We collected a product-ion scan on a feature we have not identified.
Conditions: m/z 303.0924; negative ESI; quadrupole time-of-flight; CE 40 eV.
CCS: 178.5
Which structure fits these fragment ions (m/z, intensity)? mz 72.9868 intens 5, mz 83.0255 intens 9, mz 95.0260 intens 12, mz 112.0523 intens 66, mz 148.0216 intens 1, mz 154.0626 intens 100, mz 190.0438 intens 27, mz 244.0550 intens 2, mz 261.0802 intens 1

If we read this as [M-H]-, the neutral should be 303.0924 + 1.0073 = 304.0997 Da.
51 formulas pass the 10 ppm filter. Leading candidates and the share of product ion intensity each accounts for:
C14H16N4O2S +0.9 ppm, 100%
C9H19F2N2O5P -0.9 ppm, 100%
C15H17N2O3P +6.6 ppm, 100%
No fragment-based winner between C14H16N4O2S and C15H17N2O3P; C14H16N4O2S is assigned (+0.9 ppm, RDBE 9).
Fragment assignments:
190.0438 C9H8N3S-, loss of C5H7NO2
95.0260 C4H3N2O-, loss of C10H12N2OS
83.0255 C3H3N2O-, loss of C11H12N2OS
Structural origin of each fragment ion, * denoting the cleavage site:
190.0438 *Nc1nnc(Cc2ccccc2)s1
83.0255 *NCCC(=O)N*
Annotation: CC(=O)NCCC(=O)Nc1nnc(Cc2ccccc2)s1, C14H16N4O2S
